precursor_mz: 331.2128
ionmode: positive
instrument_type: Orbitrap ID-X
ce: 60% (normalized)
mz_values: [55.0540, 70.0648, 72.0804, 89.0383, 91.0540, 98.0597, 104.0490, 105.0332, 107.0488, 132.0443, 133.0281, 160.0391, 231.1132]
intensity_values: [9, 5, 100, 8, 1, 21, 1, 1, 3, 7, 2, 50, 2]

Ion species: [M+H]+. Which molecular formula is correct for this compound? C18H26N4O2. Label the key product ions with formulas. 160.0391 C9H6NO2+, 98.0597 C5H8NO+, 72.0804 C4H10N+. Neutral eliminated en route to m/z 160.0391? C9H21N3. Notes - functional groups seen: amide; tertiary amine; urea; benzene ring; piperazine; pyrrolidine. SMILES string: CN1CCN(C(=O)c2ccc(CNC(=O)N3CCCC3)cc2)CC1.
